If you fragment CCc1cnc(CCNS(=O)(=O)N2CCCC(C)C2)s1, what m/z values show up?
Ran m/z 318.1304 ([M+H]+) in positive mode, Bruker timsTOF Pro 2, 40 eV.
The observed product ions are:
# Peak m/z,rel_int,Ion
83.085,0.02,C6H11+
87.026,0.04,
98.097,0.03,C6H12N+
99.026,0.07,
100.112,0.52,C6H14N+
112.022,0.08,C5H6NS+
125.030,0.02,C6H7NS+
126.037,0.43,C6H8NS+
127.045,0.87,C6H9NS+
128.033,0.02,
140.053,0.35,C7H10NS+
155.064,0.22,C7H11N2S+
219.026,1.00,C7H11N2O2S2+
221.022,0.11,
